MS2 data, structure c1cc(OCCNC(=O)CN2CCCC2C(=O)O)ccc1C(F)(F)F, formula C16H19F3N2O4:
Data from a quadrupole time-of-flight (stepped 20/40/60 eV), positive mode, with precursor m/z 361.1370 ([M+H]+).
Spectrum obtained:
70.0653 24
82.0652 46
100.0758 66
128.0708 100
315.1319 98
361.1373 62
Ion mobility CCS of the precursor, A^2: 175.9
